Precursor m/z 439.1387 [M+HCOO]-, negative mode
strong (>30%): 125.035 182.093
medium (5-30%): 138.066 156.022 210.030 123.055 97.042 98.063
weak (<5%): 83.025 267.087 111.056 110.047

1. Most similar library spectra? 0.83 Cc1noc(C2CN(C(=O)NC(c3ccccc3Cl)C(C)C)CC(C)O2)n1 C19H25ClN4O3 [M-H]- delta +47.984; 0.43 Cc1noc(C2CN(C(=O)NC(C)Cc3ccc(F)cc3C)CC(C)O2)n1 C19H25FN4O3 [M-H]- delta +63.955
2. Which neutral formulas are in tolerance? C18H22F4O5 (+0.4 ppm), C18H23ClN4O4 (-0.7 ppm), C17H26ClF2N2O2P (+4.2 ppm), C14H29Cl2FN2O5 (-8.3 ppm), C13H29Cl2FN4O2S (+8.3 ppm); 153 CHNOPSFCl formulas within 10 ppm
3. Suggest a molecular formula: C18H23ClN4O4
4. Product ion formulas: 182.093 C8H12N3O2-, 156.022 C7H7ClNO-, 138.066 C6H8N3O-, 125.035 C5H5N2O2-, 123.055 C6H7N2O-, 98.063 C5H8NO-, 97.042 C4H5N2O-, 83.025 C3H3N2O-
5. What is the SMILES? C1(C)CN(C(=O)NCc2ccc(Cl)cc2OCC)CC(c2nc(C)no2)O1
6. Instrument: Bruker timsTOF Pro 2
7. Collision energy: 40 eV
8. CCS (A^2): 210.4
